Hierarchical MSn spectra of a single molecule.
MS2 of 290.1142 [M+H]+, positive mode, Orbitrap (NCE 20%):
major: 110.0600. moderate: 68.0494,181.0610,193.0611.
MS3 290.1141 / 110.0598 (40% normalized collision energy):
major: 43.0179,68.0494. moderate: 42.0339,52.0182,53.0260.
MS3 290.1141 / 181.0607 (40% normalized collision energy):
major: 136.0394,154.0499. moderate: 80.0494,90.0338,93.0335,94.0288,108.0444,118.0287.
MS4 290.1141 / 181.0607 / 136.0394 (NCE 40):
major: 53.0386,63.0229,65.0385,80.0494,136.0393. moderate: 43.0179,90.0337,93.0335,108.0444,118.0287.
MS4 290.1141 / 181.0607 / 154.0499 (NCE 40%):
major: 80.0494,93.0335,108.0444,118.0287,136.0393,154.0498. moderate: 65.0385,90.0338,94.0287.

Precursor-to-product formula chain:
C14H16N3O4+, minus C8H8N2O3 gives C6H8NO+
C14H16N3O4+, minus C6H7NO gives C8H9N2O3+, minus CH3NO gives C7H6NO2+
C14H16N3O4+, minus C6H7NO gives C8H9N2O3+, minus CHN gives C7H8NO3+
Formula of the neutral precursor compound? C14H15N3O4. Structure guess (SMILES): c1(C)noc(C)c1CNC(=O)c1ccc(C(=O)O)c(C)n1.
